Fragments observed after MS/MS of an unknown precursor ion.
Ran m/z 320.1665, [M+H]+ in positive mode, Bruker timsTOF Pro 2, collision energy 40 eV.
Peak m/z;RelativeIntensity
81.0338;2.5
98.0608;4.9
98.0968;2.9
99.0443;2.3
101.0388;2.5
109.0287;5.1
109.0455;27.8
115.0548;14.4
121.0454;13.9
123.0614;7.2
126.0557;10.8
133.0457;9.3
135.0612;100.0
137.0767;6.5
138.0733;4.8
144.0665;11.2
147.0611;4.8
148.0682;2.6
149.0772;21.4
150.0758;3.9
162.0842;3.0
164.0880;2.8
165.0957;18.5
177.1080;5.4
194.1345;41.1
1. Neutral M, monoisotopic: 319.1584
2. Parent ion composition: C18H23FNO3+
3. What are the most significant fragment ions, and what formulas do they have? 194.1345 C12H17FN+, 165.0957 C10H12FN+, 149.0772 C10H10F+, 144.0665 C6H10NO3+, 135.0612 C9H8F+, 123.0614 C8H8F+, 121.0454 C8H6F+, 109.0455 C7H6F+
4. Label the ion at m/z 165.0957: C10H12FN+
5. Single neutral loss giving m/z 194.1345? C6H6O3
6. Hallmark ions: 109.0455 = fluorobenzyl
7. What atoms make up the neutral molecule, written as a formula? C18H22FNO3
8. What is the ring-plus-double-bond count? 8
9. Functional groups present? lactone; amide; benzene ring; aryl fluoride
10. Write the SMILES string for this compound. CC(C)(c1ccc(F)cc1)C1(NC(=O)CC2COC(=O)C2)CC1
